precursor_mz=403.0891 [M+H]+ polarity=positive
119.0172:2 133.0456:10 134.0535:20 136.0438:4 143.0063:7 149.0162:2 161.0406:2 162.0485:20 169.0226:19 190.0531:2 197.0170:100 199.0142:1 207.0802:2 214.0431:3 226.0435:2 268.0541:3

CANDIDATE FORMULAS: C17H20ClFN2O4S (+0.5 ppm), C13H25Cl2N4O2PS (+1.3 ppm), C16H28Cl2O3S2 (-9.6 ppm), C16H15ClN8OS (+10.0 ppm); 234 CHNOPSFCl formulas within 10 ppm
FORMULA: C17H20ClFN2O4S
FRAGMENTS: 143.0063 C7H5ClF+, 136.0438 C4H10NO2S+, 134.0535 C9H7F+, 133.0456 C9H6F+
SMILES: O=C(CCNC(=O)C1CC1c1c(F)cccc1Cl)NC1CCS(=O)(=O)C1
INSTRUMENT: Bruker timsTOF Pro 2
COLLISION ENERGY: 40 eV
CCS: 198.7
